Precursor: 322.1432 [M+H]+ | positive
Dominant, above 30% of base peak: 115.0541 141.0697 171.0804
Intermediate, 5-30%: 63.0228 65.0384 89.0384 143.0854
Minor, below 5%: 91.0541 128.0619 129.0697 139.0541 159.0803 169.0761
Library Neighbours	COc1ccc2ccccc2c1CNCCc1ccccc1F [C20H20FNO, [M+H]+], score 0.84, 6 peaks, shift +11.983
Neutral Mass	321.1365
Formula	C20H19NO3
Fragments	171.0804 C12H11O+; 143.0854 C11H11+; 141.0697 C11H9+; 128.0619 C10H8+; 115.0541 C9H7+; 91.0541 C7H7+; 89.0384 C7H5+
Diagnostic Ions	91.0541 = benzyl/tropylium
Rdbe	12
Smiles	c1cccc2ccc(OC)c(CNCc3ccc(C(=O)O)cc3)c12
Name	4-({[(2-methoxy-1-naphthyl)methyl]amino}methyl)benzoic acid
Instrument	Orbitrap ID-X, MSn scans merged into one pseudo-MS2
Collision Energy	merged NCE 15/20/40/60
